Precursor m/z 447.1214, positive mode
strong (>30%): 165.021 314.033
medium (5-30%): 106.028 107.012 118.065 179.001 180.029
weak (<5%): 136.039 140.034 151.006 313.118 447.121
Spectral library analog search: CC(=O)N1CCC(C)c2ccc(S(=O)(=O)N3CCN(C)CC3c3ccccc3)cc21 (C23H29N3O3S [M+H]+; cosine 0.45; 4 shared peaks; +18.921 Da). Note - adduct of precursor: [M+H]+. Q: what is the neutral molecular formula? C24H19ClN4O3. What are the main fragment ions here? 314.033 C15H9ClN3O3+, 179.001 C8H4ClN2O+, 106.028 C6H4NO+. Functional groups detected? amide; benzene ring; pyridine; aryl chloride. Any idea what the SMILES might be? O=C(Cn1cccc(-c2nc(-c3ccc(Cl)cc3)no2)c1=O)N1CCCc2ccccc21. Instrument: Orbitrap ID-X. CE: stepped or merged NCE 15/20/60.
